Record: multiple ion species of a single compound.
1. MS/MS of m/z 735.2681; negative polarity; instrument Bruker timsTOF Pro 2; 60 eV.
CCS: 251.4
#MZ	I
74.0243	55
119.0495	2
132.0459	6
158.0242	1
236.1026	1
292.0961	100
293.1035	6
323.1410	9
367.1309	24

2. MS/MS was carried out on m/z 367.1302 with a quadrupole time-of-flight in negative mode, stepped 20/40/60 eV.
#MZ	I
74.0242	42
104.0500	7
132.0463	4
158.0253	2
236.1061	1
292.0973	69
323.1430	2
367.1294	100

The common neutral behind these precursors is 368.1377 from 735.2681 as [2M-H]-; 368.1375 from 367.1302 as [M-H]-.
1. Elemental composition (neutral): C20H20N2O5
2. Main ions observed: from the [2M-H]- precursor, 367.1309 C20H19N2O5-, 323.1410 C19H19N2O3-, 292.0961 C18H14NO3-, 132.0459 C8H6NO-, 74.0243 C2H4NO2-
3. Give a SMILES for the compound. O=C(O)CNC(=O)Cc1ccc(NC(=O)C2OCCc3ccccc32)cc1
4. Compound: 2-{2-[4-(3,4-dihydro-1H-2-benzopyran-1-amido)phenyl]acetamido}acetic acid
